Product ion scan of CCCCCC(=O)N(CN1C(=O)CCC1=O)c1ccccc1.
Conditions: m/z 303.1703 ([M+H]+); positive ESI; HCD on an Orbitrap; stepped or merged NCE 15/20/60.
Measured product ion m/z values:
HIGH (30-100%) | 106.0648
MID (5-30%) | 99.0801 71.0852 43.0541
LOW (0-5%) | 303.1700 204.1385 79.0539 41.0385
